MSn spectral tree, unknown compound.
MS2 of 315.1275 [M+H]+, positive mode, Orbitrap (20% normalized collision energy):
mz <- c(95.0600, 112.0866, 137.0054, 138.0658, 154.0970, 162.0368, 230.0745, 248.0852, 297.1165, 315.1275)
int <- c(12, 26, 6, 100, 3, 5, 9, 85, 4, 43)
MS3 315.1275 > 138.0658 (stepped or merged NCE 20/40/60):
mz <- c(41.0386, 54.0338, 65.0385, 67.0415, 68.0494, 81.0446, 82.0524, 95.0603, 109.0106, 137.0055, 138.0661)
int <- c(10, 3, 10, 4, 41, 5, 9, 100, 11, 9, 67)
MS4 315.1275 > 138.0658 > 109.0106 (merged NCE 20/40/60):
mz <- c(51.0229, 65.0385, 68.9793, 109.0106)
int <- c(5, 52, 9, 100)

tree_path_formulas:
C16H19N4OS+ -(C10H11NS)-> C6H8N3O+
1. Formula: C16H18N4OS
2. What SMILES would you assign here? O=C(CC(c1ccsc1)n1cccc1)NCCc1cnc[nH]1
